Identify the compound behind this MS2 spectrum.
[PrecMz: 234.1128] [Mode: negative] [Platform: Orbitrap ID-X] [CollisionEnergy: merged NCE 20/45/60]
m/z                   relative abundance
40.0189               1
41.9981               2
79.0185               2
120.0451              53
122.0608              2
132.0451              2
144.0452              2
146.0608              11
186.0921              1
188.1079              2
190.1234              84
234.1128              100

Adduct [M-H]- -> M = 234.1128 + 1.0073 = 235.1201 Da
Mass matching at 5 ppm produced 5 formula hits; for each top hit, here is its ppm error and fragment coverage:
C8H18ClN5O +0.4 ppm, 3%
C7H18N5O2P +1.1 ppm, 14%
C13H17NO3 -3.3 ppm, 100%
C6H14FN7O2 +3.3 ppm, 46%
Annotation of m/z 190.1234 as C12H16NO- requires C13H17NO3; C6H14FN7O2 cannot supply it.
Taking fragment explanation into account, C13H17NO3 ranks highest (-3.3 ppm; RDBE 6).
Interpreting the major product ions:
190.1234 C12H16NO-, loss of carbon dioxide (CO2)
146.0608 C9H8NO-, loss of C4H8O2
120.0451 C7H6NO-, loss of C6H10O2
Parts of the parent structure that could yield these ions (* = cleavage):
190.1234 *c1cc2c([nH]c1=O)CCC(C(C)C)C2
146.0608 *c1cc2c([nH]c1=O)CCC(*)C2
Verdict: CC(C)C1CCc2[nH]c(=O)c(C(=O)O)cc2C1 (formula C13H17NO3).
